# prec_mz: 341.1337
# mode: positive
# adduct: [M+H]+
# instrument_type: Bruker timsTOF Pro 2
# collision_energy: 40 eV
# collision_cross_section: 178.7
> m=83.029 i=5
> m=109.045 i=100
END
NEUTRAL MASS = 340.1257
FORMULA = C16H21FN2O3S
GROUPS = sulfonamide, benzene ring, aryl fluoride
NAME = N-butyl-N-[(2-fluorophenyl)methyl]-1-(5-methyl-1,2-oxazol-3-yl)methanesulfonamide
SMILES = CCCCN(Cc1ccccc1F)S(=O)(=O)Cc1cc(C)on1
